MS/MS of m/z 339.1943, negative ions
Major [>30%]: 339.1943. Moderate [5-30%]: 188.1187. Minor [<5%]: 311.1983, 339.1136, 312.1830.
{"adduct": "[M-H]-", "neutral_mass": "340.2012", "candidate_formulas": "C10H26ClFN10 (+0.4 ppm), C18H24N6O (+1.2 ppm), C18H32N2S2 (+2.6 ppm), C17H34ClFOS (+3.8 ppm); 17 CHNOPSFCl formulas within 5 ppm", "formula": "C18H24N6O", "rdbe": "10", "smiles": "CCC(C)n1ncc2c(C(=O)Nc3c(C)nn(C)c3C)cc(C)nc21", "instrument": "Orbitrap ID-X", "collision_energy": "NCE 20"}
